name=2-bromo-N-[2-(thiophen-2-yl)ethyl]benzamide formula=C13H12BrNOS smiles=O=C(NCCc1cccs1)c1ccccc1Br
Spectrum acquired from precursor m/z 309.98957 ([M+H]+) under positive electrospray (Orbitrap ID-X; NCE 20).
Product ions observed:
strong (>30%): 182.94391 199.97043 111.02599
medium (5-30%): 309.99008
